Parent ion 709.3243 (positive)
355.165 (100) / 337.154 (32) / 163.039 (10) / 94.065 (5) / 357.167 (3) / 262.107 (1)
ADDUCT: [2M+H]+
FORMULA: C20H22N2O4
SMILES: c1cc2c(cc1C(=O)N1CCC(O)(Cc3ccncc3)CC1)OCCO2
INSTRUMENT: Bruker timsTOF Pro 2
COLLISION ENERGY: 40 eV
CCS: 271.0
